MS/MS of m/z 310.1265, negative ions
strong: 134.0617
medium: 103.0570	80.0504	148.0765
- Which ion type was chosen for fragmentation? [M-H]-
- Which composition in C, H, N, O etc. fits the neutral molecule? C16H19F2NO3
- Elucidated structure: CC1(C)C(CNC(=O)CCc2ccc(C(=O)O)cc2)C1(F)F
- MS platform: Bruker timsTOF Pro 2
- Energy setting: 60 eV
- CCS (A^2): 174.5
